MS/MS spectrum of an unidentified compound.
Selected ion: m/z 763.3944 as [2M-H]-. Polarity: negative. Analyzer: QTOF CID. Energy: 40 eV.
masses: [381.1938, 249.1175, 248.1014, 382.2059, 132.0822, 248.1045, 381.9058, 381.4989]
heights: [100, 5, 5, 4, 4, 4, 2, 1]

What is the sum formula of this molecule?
C21H26N4O3
Assigned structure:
Cc1nc(N2CCOCC2)[nH]c(=O)c1CCC(=O)N1c2ccccc2CC1C
